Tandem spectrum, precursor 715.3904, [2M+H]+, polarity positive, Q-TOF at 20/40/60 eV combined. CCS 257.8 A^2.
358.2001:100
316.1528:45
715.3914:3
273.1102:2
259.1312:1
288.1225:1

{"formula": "C17H23N7O2", "fragments": "316.1528 C14H18N7O2+", "groups": "nitrile, piperidine, pyrimidine", "smiles": "n1(C(C)C)cnnc1C1CCN(c2c(C#N)c(=O)n(C)c(=O)n2C)CC1"}
